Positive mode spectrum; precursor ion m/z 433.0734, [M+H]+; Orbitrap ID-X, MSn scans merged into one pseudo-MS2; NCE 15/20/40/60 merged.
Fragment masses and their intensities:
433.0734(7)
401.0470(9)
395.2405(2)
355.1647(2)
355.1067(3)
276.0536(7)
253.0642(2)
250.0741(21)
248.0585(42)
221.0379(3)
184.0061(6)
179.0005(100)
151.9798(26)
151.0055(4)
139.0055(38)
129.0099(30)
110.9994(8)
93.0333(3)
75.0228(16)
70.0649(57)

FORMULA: C19H17ClN4O4S
SMILES: COC(=O)c1sccc1NC(=O)N1CCCC1c1nc(-c2cccc(Cl)c2)no1
NAME: METHYL 3-({2-[3-(3-CHLOROPHENYL)-1,2,4-OXADIAZOL-5-YL]PYRROLIDINE-1-CARBONYL}AMINO)THIOPHENE-2-CARBOXYLATE
